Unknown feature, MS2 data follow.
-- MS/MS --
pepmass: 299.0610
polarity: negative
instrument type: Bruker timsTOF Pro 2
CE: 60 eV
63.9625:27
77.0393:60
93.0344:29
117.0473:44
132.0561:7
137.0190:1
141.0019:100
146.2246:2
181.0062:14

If [M-H]- is correct, the neutral compound is 299.0610 + 1.0073 = 300.0683 Da.
Of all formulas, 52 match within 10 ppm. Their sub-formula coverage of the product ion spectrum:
C14H12N4O2S +0.6 ppm, 99%
C11H13FN4O3S -3.2 ppm, 99%
C12H17N2O3PS -4.9 ppm, 97%
C13H17ClN2O2S -5.5 ppm, 97%
Candidate C14H12N4O2S preferred (+0.6 ppm, RDBE 11); candidates such as C11H13FN4O3S achieve the same coverage only with more heteroatom kinds.
Subformula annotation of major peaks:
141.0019 C6H5O2S-, loss of C8H6N4
77.0393 C6H5-, loss of C8H6N4O2S
63.9625 O2S-, loss of C14H11N4
Possible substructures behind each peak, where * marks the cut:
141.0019 *S(=O)(=O)c1ccccc1
We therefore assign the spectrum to O=S(=O)(Nc1ncn(-c2ccccc2)n1)c1ccccc1, a compound of formula C14H12N4O2S.
